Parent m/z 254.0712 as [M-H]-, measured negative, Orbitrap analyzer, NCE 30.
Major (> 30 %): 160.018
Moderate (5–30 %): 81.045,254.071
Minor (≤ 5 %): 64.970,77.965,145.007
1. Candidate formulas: C8H15ClFN3O3 (-0.5 ppm), C9H13N5O2S (-2.0 ppm), C10H14N3O3P (+4.7 ppm); 12 CHNOPSFCl formulas within 5 ppm
2. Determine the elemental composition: C9H13N5O2S
3. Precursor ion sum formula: C9H12N5O2S-
4. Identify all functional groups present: sulfonamide, imidazole, pyrazole
5. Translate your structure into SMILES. Cc1[nH]ncc1CNS(=O)(=O)c1cn(C)cn1
